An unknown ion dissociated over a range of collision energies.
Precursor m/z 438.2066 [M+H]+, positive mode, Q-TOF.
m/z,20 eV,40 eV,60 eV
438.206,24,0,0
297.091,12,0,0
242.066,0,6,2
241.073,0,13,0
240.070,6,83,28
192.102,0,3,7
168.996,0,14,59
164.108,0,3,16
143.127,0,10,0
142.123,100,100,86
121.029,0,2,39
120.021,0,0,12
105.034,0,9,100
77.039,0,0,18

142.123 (C8H16NO+) is most intense at low collision energy but is overtaken by 105.034 (C7H5O+) at high collision energy.
FORMULA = C21H31N3O5S
SMILES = CCN(CC)S(=O)(=O)c1cccc(C(=O)NCC(=O)N2CCCC3COCCC32)c1
